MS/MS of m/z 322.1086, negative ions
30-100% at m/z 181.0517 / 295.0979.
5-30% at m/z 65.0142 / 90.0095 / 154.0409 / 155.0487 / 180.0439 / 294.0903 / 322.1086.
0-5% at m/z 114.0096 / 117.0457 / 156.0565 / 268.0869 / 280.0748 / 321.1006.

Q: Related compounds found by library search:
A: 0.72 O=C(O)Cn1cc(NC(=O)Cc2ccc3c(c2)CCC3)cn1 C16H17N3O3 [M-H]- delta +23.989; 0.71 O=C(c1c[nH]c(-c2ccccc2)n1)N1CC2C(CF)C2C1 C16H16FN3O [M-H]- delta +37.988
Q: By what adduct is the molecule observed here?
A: [M-H]-
Q: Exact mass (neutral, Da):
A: 323.1171
Q: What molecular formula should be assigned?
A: C20H13N5
Q: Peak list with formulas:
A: 295.0979 C19H11N4-; 294.0903 C19H10N4-
Q: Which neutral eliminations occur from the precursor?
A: CHN (hydrogen cyanide) to 295.0979
Q: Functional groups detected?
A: nitrile; benzene ring; pyridine; imidazole
Q: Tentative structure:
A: n12c(N)c(C#N)c(-c3ccc(C)cc3)c(C#N)c1nc1ccccc12
Q: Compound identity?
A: iFSP1
Q: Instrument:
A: Orbitrap ID-X
Q: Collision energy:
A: NCE 60
